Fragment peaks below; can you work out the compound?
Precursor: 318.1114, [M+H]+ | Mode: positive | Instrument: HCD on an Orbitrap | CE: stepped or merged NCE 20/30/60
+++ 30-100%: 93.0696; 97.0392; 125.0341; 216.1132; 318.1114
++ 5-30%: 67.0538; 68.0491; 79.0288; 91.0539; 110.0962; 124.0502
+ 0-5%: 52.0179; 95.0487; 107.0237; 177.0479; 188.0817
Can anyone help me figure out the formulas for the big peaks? 216.1132 C12H14N3O+, 124.0502 C5H6N3O+, 110.0962 C7H12N+, 93.0696 C7H9+, 91.0539 C7H7+, 79.0288 C4H3N2+, 68.0491 C4H6N+, 67.0538 C5H7+
Identify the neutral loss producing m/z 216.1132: C3H3ClN2
What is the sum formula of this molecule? C15H16ClN5O
DBE: 10
Predicted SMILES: O=C(c1cnccn1)N1C2CCC1CC(n1cc(Cl)cn1)C2
